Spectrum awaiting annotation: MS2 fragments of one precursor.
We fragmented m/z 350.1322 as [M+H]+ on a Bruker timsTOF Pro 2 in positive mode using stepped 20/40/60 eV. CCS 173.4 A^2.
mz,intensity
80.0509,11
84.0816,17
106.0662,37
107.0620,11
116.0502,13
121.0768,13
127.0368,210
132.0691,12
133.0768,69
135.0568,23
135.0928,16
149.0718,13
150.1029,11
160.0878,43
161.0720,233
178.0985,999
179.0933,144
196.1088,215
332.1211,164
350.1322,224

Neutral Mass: 349.1238
Neutral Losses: H2O (water) to 332.1211
Formula: C17H17F2N3O3
Name: 5-{1-[2-(2,3-difluorophenyl)acetyl]piperidin-2-yl}-1H-pyrazole-4-carboxylic acid
Smiles: O=C(O)c1cn[nH]c1C1CCCCN1C(=O)Cc1cccc(F)c1F
